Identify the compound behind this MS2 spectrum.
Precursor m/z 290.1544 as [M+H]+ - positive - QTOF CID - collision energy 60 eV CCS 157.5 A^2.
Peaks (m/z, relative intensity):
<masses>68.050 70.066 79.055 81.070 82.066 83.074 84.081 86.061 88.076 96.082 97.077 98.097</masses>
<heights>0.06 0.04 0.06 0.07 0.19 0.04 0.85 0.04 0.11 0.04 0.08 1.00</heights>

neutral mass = 289.1460
precursor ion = C12H24N3O3S+
fragments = 98.097 C6H12N+, 97.077 C5H9N2+, 88.076 C4H10NO+, 84.081 C5H10N+, 82.066 C5H8N+, 81.070 C6H9+, 79.055 C6H7+, 68.050 C4H6N+
diagnostic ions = 84.081 = tetrahydropyridinium (piperidine type)
formula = C12H23N3O3S
rdbe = 3
groups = methoxy, nitrile, sulfonamide, piperidine
smiles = COCCN(CCC#N)S(=O)(=O)N1CCCC(C)C1
